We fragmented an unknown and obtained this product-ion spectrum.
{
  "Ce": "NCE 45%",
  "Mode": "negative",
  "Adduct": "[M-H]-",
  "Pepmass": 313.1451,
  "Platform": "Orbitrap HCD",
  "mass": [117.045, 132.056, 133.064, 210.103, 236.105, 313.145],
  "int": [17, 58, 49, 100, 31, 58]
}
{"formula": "C20H18N4", "smiles": "Cc1cc(C)n2c(Nc3ccccc3)c(-c3ccccc3)nc2n1", "name": "5,7-dimethyl-N,2-diphenylimidazo[1,2-a]pyrimidin-3-amine"}
